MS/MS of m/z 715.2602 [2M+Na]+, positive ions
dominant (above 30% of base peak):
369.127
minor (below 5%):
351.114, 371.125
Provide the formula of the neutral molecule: C18H22N2O3S
Instrument: Bruker timsTOF Pro 2
Which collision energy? stepped 20/40/60 eV
CCS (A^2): 266.5
